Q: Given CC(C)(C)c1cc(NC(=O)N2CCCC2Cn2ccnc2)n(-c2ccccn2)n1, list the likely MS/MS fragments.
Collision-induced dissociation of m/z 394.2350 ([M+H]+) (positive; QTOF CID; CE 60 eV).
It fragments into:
* 326.1984 | 178
* 310.1669 | 299
* 270.1353 | 241
* 243.1251 | 993
* 228.1008 | 182
* 227.0934 | 180
* 213.0782 | 66
* 187.0626 | 1000
* 144.0570 | 260
* 131.0615 | 76
* 84.0814 | 384
* 78.0346 | 170
CCS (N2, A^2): 205.5
